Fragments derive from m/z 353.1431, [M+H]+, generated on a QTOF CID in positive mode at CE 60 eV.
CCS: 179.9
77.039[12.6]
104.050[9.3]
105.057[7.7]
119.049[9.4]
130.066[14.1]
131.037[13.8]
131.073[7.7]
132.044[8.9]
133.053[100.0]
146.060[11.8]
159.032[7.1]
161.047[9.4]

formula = C16H18F2N4O3
diagnostic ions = 77.039 = phenyl
rdbe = 9
smiles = COc1cccc(-n2cc(C(=O)N3CCOCC3CC(F)F)nn2)c1
